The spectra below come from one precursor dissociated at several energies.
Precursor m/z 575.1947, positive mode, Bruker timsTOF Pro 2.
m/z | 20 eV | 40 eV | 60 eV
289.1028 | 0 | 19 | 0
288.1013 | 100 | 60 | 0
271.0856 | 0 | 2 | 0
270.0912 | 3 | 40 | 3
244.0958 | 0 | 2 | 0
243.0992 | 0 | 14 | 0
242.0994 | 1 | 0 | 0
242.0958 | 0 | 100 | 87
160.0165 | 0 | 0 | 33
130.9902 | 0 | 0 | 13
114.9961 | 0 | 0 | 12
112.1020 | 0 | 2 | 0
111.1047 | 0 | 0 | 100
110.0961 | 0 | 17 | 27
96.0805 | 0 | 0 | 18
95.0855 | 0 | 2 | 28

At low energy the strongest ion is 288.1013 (C11H18N3O4S+), but at high energy 111.1047 (C7H13N+) outgrows it.
Q: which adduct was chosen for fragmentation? [2M+H]+. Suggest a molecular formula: C11H17N3O4S. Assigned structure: CC(C)C1(C(=O)O)CCN(S(=O)(=O)c2c[nH]cn2)C1.
